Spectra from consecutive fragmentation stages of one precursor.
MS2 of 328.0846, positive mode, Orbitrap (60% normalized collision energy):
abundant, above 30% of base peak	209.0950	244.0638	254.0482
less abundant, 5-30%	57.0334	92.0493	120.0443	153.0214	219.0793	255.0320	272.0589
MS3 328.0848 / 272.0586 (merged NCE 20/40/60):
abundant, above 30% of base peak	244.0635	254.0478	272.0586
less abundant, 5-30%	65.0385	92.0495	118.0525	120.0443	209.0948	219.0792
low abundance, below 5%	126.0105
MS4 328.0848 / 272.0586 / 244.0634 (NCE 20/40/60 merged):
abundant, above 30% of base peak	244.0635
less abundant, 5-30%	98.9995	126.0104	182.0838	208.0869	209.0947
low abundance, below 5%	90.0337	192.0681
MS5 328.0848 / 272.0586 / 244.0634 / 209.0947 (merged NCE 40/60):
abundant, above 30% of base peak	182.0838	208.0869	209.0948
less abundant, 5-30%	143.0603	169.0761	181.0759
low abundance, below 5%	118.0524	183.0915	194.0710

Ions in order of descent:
C17H15ClN3O2+, minus C3H4O gives C14H11ClN3O+, minus CO gives C13H11ClN3+, minus Cl gives C13H11N3+
PRECURSOR_TYPE: [M+H]+. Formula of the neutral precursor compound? C17H14ClN3O2. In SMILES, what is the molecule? CCC(=O)Nc1ccccc1-c1nc2cc(Cl)ccc2[nH]c1=O.
